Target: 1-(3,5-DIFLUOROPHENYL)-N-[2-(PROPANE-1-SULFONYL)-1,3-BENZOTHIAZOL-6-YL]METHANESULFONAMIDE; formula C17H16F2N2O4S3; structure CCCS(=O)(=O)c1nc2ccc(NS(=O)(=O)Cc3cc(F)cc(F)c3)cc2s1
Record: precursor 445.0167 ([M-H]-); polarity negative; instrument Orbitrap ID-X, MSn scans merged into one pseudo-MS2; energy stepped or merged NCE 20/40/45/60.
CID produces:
strong (>30%): 147.0023 [C7H3N2S-] 63.9624 [O2S-]
medium (5-30%): 115.0303 148.0101 [C7H4N2S-] 57.9756 107.0174 [C3H7O2S-] 120.9993 93.0147 [C6H2F-] 254.0191 [C10H10N2O2S2-] 73.0084 [C6H-] 145.9946 255.0270 [C10H11N2O2S2-] 81.9757 119.9915 50.0035
weak (<5%): 445.0169 [C17H15F2N2O4S3-] 113.0198 74.0036 92.9805 64.0192
